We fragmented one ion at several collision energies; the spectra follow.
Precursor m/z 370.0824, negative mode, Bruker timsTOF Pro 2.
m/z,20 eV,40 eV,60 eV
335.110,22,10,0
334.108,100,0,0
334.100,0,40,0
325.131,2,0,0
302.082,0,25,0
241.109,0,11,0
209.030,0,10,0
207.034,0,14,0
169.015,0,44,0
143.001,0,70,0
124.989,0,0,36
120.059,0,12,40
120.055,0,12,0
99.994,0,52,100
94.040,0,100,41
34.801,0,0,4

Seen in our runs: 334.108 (C15H17ClN5O2-) tops the low-energy scan, 99.994 (C4H3ClN-) tops the high-energy scan.
PRECURSOR_TYPE:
[M+Cl]-
Give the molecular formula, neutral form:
C15H18ClN5O2
Structure, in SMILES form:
COC1CC(CNC(=O)c2cc(Cl)c[nH]2)N(c2ccncn2)C1
